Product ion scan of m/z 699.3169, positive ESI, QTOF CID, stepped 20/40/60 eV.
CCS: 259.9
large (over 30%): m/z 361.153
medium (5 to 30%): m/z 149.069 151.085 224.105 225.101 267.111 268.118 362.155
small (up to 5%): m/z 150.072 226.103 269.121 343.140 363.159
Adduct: [2M+Na]+
Formula: C20H22N2O3
Fragments: 361.153 C20H22N2NaO3+; 151.085 C6H12N2NaO+; 149.069 C6H10N2NaO+
Smiles: NC(=O)C1CCCN(C(=O)C(Oc2ccccc2)c2ccccc2)C1
